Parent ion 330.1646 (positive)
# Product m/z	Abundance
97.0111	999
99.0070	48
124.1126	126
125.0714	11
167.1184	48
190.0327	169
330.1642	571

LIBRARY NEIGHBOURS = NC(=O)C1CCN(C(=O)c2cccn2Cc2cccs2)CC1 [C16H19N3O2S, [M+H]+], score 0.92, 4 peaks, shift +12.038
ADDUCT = [M+H]+
NEUTRAL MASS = 329.1562
FORMULA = C18H23N3OS
FRAGMENTS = 190.0327 C10H8NOS+; 124.1126 C8H14N+; 97.0111 C5H5S+
SMILES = CC1CN(C2CC2)CC1NC(=O)c1cccn1Cc1cccs1
INSTRUMENT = Bruker timsTOF Pro 2
COLLISION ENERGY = stepped 20/40/60 eV
CCS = 174.4
